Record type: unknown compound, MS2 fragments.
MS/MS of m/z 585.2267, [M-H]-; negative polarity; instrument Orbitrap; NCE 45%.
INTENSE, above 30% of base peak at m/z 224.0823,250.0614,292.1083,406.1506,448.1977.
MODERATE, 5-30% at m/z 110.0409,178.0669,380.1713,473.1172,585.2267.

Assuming [M-H]-, subtracting the adduct gives 585.2267 + 1.0073 = 586.2340 Da for the neutral.
Formula: C31H31FN6O5, 0.0 ppm, RDBE 19 (one of 308 candidates at 5 ppm).
Top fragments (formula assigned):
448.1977 C24H26N5O4-, loss of C7H4FNO
406.1506 C21H20N5O4-, loss of C10H10FNO
380.1713 C20H22N5O3-, loss of C11H8FNO2
292.1083 C17H14N3O2-, loss of C14H16FN3O3
250.0614 C14H8N3O2-, loss of C17H22FN3O3
224.0823 C13H10N3O-, loss of C18H20FN3O4
178.0669 C10H9FNO-, loss of C21H21N5O4
110.0409 C6H5FN-, loss of C25H25N5O5
Interpreted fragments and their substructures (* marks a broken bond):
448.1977 *C1(C(=O)Nc2ccc(Oc3ccnc4[nH]c(C(=O)NCCN5CCOCC5)cc34)cc2)CC1
406.1506 *C(=O)Nc1ccc(Oc2ccnc3[nH]c(C(=O)NCCN4CCOCC4)cc23)cc1
380.1713 *Nc1ccc(Oc2ccnc3[nH]c(C(=O)NCCN4CCOCC4)cc23)cc1
292.1083 *c1cc2c(Oc3ccc(NC(=O)C4(*)CC4)cc3)ccnc2[nH]1
The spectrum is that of Tyrosine kinase inhibitor, C31H31FN6O5, SMILES O=C(NCCN1CCOCC1)c1cc2c(Oc3ccc(NC(=O)C4(C(=O)Nc5ccc(F)cc5)CC4)cc3)ccnc2[nH]1.
